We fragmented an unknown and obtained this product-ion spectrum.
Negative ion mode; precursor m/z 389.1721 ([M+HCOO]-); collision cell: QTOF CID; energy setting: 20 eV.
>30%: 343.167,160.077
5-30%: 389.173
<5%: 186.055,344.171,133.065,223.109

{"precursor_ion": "C20H25N2O6-", "formula": "C19H24N2O4", "smiles": "Cc1c(CNC(=O)NC2CCOC3(CCOC3)C2)oc2ccccc12"}
